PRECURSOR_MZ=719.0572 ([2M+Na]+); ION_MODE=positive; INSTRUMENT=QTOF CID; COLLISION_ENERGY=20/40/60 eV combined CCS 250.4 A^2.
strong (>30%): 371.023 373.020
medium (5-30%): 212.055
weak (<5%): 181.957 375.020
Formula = C16H13ClN2O3S
